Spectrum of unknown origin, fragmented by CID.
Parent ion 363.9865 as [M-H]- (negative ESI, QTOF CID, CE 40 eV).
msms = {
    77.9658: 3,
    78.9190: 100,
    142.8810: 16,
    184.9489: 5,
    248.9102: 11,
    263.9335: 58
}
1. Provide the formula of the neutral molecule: C12H16BrNO5S
2. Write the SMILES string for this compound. c1cc(OC)cc(Br)c1S(=O)(=O)NC(C(=O)O)C(C)C
3. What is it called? (2R)-2-(2-bromo-4-methoxybenzenesulfonamido)-3-methylbutanoic acid
